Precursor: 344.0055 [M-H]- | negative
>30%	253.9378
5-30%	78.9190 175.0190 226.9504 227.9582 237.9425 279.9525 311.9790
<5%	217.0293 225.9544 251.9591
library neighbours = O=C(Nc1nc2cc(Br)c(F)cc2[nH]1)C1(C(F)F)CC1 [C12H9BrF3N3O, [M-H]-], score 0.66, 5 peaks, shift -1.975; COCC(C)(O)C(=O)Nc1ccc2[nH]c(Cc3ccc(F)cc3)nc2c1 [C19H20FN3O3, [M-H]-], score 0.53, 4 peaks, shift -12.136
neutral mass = 345.0124
formula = C12H13BrFN3O3
neutral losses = CH4O (methanol) to 311.9790
groups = amide; methoxy; benzene ring; imidazole; aryl fluoride; aryl bromide
smiles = [nH]1c(NC(=O)C(COC)OC)nc2cc(Br)c(F)cc12
instrument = Bruker timsTOF Pro 2
collision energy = 40 eV
ccs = 170.0
